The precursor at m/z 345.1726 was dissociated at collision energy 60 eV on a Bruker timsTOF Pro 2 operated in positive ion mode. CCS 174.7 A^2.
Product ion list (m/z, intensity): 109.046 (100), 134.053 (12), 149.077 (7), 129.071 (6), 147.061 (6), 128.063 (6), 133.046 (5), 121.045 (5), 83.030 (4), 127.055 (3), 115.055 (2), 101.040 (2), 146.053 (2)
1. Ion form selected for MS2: [M+H]+
2. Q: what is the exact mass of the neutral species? 344.1649
3. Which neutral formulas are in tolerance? C18H21FN4O2 (+1.4 ppm), C13H21F5N4O (+5.1 ppm), C13H28O10 (-8.5 ppm), C14H17FN10 (+9.2 ppm), C18H26F2O2S (+9.2 ppm); 55 CHNOPSFCl formulas within 10 ppm
4. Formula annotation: C18H21FN4O2
5. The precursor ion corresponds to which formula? C18H22FN4O2+
6. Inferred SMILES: O=C(N1CCC(O)(Cn2ccnn2)C1)C1(Cc2ccccc2F)CC1
